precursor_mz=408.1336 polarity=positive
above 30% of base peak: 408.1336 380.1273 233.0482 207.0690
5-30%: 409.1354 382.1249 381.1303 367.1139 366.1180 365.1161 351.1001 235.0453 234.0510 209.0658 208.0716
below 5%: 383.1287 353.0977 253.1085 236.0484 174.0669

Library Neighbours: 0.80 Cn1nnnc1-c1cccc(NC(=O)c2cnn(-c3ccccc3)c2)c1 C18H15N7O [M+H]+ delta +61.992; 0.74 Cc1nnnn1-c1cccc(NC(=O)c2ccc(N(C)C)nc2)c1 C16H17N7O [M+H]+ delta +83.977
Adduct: [M+H]+
Candidate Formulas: C20H18ClN7O (+0.5 ppm), C15H18FN9O2S (-6.1 ppm), C14H31Cl2N3O2S2 (+7.0 ppm), C13H27ClFN3O6S (-7.3 ppm), C19H23FN3O2PS (+7.5 ppm); 161 CHNOPSFCl formulas within 10 ppm
Formula: C20H18ClN7O
Smiles: CCc1c(C(=O)Nc2cccc(-c3nnnn3C)c2)cnn1-c1cccc(Cl)c1
Instrument: Bruker timsTOF Pro 2
Collision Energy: 20 eV
Ccs: 203.2
